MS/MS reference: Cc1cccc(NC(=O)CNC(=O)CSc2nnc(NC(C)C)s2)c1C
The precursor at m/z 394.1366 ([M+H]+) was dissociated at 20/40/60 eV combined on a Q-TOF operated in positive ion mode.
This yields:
mass/charge, intensity, ion
98.035, 0.15, 
102.038, 0.11, 
140.082, 0.24, 
216.027, 1.00, C7H10N3OS2+
218.022, 0.11, 
245.052, 0.08, C8H13N4OS2+
273.048, 0.24, 
394.137, 0.11, C17H24N5O2S2+
Collision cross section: 198.7
